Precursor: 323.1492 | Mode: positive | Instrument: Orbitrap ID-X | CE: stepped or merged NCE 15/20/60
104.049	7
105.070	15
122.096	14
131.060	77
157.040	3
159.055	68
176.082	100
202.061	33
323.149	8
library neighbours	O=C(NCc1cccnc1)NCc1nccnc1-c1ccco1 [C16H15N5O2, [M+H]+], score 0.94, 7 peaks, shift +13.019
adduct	[M+H]+
candidate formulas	C13H18F4N4O (+0.8 ppm), C10H22N6O4S (-1.2 ppm), C18H18N4O2 (-3.3 ppm), C11H23N4O5P (+4.1 ppm), C16H17F3N4 (+4.3 ppm); 20 CHNOPSFCl formulas within 5 ppm
formula	C18H18N4O2
rdbe	12
smiles	O=C(NCCc1ccccc1)NCc1nccnc1-c1ccoc1
